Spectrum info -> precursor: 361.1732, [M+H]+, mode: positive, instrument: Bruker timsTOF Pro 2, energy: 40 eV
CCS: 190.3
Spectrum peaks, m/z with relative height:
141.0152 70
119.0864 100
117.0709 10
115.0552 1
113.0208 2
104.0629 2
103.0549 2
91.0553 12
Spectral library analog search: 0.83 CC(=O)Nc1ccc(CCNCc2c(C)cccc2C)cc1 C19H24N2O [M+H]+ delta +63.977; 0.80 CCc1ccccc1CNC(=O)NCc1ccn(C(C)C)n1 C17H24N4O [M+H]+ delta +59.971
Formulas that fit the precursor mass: C15H25F5N2S (+0.2 ppm), C9H26Cl2N10O (-2.5 ppm), C20H22F2N2O2 (+2.7 ppm), C10H29ClN8S2 (+3.9 ppm); 69 CHNOPSFCl formulas within 10 ppm
Give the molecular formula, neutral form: C20H22F2N2O2
Elemental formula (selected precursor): C20H23F2N2O2+
Fragmentation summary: 141.0152 C7H3F2O+
Rings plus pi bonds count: 10
Inferred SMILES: Cc1ccccc1C(C)NC(=O)CCCNC(=O)c1ccc(F)cc1F
